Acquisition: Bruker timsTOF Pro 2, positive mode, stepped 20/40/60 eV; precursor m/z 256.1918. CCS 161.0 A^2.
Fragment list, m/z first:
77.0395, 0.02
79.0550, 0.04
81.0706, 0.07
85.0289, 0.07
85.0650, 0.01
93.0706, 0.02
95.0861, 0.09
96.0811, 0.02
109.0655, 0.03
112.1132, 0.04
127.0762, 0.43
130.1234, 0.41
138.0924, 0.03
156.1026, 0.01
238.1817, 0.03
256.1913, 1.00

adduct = [M+H]+
formula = C14H25NO3
smiles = CC1CC(CO)CCN1C(=O)CCC1CCCO1
